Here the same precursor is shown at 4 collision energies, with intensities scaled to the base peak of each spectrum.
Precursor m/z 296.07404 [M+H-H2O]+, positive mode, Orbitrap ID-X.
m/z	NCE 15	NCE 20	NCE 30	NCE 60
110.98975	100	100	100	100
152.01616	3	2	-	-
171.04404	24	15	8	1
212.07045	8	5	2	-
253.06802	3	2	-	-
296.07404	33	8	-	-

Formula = C17H15NO3S
Smiles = O=C(NCC(O)c1ccc(-c2ccco2)cc1)c1cccs1
